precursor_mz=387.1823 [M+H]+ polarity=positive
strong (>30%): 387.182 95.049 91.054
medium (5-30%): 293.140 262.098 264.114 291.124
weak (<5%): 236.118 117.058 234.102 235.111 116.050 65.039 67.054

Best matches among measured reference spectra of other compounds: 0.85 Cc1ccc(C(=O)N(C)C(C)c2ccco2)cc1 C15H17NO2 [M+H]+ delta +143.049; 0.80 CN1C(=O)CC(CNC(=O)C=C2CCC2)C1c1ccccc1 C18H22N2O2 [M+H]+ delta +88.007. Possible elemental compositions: C12H24F6N4O3 (-0.6 ppm), C12H27FN6O5S (+0.7 ppm), C23H22N4O2 (+1.9 ppm), C14H25F3N4O5 (-6.9 ppm); 93 CHNOPSFCl formulas within 10 ppm. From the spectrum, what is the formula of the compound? C23H22N4O2. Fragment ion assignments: 293.140 C17H17N4O+; 291.124 C17H15N4O+; 264.114 C16H14N3O+; 262.098 C16H12N3O+; 95.049 C6H7O+; 91.054 C7H7+. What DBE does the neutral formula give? 15. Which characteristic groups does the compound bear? amide; benzene ring; pyridine; furan; pyrazole. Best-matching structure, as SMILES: Cc1ccc(CN(C)C(=O)c2cn(Cc3ccccc3)nc2-c2cccnc2)o1. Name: 1-benzyl-N-methyl-N-[(5-methylfuran-2-yl)methyl]-3-(pyridin-3-yl)-1H-pyrazole-4-carboxamide. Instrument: Bruker timsTOF Pro 2. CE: stepped 20/40/60 eV. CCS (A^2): 198.6.
